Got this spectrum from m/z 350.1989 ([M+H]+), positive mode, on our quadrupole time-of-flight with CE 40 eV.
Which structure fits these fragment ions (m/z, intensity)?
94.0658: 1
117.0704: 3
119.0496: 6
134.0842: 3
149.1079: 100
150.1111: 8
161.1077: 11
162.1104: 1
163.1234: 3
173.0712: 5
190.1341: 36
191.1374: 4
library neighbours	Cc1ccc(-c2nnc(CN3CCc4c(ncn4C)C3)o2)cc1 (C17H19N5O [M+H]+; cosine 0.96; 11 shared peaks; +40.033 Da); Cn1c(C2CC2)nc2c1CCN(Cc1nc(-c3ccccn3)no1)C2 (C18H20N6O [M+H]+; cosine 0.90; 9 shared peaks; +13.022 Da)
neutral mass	349.1903
formula	C20H23N5O
smiles	Cc1ccc(-c2nnc(CN3CCc4c(nc(C5CC5)n4C)C3)o2)cc1
